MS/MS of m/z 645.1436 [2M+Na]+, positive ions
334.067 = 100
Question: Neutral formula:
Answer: C13H17N3O2S2
Question: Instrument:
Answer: Bruker timsTOF Pro 2
Question: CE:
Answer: 20 eV
Question: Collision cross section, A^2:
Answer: 244.6
